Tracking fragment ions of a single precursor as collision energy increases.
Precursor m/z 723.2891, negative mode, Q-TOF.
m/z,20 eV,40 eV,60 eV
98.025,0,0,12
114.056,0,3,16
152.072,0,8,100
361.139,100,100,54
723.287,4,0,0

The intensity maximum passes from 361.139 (C18H21N2O6-) at low energy to 152.072 (C8H10NO2-) at high energy.
Adduct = [2M-H]-
Fragments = 361.139 C18H21N2O6-; 152.072 C8H10NO2-; 114.056 C5H8NO2-; 98.025 C4H4NO2-
Formula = C18H22N2O6
Name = 1-[1-(3,4-dimethoxyphenyl)-5-oxopyrrolidine-3-carbonyl]pyrrolidine-3-carboxylic acid
Smiles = COc1ccc(N2CC(C(=O)N3CCC(C(=O)O)C3)CC2=O)cc1OC
